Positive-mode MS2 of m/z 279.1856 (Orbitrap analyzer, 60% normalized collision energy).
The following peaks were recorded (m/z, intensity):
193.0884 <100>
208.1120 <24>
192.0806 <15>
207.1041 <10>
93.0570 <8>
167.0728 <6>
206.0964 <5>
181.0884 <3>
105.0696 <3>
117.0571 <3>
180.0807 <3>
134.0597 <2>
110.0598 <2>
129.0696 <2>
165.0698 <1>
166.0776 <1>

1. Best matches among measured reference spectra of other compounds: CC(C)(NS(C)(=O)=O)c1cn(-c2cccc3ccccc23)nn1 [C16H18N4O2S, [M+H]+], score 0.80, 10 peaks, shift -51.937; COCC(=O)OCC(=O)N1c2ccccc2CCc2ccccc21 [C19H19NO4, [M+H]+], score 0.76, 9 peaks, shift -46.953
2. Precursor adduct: [M+H]+
3. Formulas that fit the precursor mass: C19H22N2 (+0.1 ppm), C9H20F2N8 (+1.5 ppm), C11H26N4O2S (+2.4 ppm), C16H23FN2O (-4.0 ppm)
4. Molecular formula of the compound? C19H22N2
5. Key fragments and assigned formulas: 208.1120 C15H14N+; 207.1041 C15H13N+; 206.0964 C15H12N+; 193.0884 C14H11N+; 192.0806 C14H10N+
6. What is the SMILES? Cc1ccc(C(=CCN2CCCC2)c2ccccn2)cc1
7. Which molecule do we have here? triprolidine
